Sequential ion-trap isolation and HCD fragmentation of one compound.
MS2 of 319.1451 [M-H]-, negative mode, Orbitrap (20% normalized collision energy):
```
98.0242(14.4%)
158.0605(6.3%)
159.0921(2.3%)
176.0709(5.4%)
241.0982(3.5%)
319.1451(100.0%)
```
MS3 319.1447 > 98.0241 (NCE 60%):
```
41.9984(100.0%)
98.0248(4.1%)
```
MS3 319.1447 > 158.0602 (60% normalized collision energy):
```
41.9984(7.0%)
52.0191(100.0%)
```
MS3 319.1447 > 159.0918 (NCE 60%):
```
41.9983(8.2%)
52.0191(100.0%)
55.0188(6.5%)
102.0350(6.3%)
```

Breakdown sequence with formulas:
C20H19N2O2- -(C16H15N)-> C4H4NO2-
C20H19N2O2- -(C10H11NO)-> C10H8NO-
C20H19N2O2- -(C10H8O2)-> C10H11N2-
FORMULA: C20H20N2O2
SMILES: O=C(CCC(=O)c1ccccc1)NCCc1c[nH]c2ccccc12
